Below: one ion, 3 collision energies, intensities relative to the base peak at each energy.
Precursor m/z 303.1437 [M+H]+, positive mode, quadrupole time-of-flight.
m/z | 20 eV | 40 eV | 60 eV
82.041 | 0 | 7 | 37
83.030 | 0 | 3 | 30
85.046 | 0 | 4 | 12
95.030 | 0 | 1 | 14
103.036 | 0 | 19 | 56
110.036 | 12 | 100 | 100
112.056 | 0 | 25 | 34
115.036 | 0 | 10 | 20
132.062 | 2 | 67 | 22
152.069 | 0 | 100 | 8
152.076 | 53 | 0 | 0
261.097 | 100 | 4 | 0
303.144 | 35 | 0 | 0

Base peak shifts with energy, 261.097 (C10H12F3N4O+) first, then 110.036 (C4H4N3O+) at the top of the ramp.
Fragments	261.097 C10H12F3N4O+; 152.069 C6H9F3N+; 132.062 C6H8F2N+; 110.036 C4H4N3O+; 103.036 C5H5F2+; 95.030 C6H4F+; 85.046 C5H6F+
Formula	C13H17F3N4O
Smiles	O=C(Nc1ccnn1C(C)C)N1CC2CC2(C(F)(F)F)C1
Name	N-[1-(propan-2-yl)-1H-pyrazol-5-yl]-1-(trifluoromethyl)-3-azabicyclo[3.1.0]hexane-3-carboxamide
